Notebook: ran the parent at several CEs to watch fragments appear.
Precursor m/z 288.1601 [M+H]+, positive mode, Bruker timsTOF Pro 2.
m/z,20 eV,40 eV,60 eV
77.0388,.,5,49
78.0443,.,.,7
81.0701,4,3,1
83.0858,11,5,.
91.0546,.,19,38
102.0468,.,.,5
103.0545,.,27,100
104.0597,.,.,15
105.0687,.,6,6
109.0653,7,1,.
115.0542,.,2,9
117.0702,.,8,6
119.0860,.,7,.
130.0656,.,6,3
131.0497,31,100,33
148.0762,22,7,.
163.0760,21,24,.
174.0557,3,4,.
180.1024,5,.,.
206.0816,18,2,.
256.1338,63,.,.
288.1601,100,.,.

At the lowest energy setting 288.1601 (C17H22NO3+) is the base peak; at the highest, 103.0545 (C8H7+) is.
What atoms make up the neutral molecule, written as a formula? C17H21NO3. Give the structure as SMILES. COC(=O)c1ccc(CCNC(=O)CC2C=CCC2)cc1.
